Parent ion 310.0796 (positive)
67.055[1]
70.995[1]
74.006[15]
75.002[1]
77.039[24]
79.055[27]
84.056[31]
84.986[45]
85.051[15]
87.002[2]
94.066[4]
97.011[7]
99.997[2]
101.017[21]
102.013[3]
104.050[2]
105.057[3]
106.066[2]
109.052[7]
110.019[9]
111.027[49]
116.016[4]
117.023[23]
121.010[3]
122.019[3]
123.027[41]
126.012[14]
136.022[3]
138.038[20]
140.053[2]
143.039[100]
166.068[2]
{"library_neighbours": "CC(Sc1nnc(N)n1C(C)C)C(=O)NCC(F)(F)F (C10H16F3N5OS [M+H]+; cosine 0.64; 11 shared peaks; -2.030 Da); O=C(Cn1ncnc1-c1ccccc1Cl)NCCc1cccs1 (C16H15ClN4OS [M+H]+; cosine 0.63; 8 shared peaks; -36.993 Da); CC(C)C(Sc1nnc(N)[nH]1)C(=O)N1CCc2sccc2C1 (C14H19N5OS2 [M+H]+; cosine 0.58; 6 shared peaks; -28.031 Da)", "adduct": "[M+H]+", "formula": "C12H15N5OS2", "fragments": "143.039 C4H7N4S+, 138.038 C7H8NS+, 123.027 C7H7S+, 117.023 C2H5N4S+, 111.027 C6H7S+, 85.051 C2H5N4+, 84.986 C2HN2S+, 74.006 C2H4NS+", "smiles": "CC(Sc1nnc(N)[nH]1)C(=O)N1CCc2sccc2C1", "instrument": "Bruker timsTOF Pro 2", "collision_energy": "60 eV", "ccs": "175.7"}
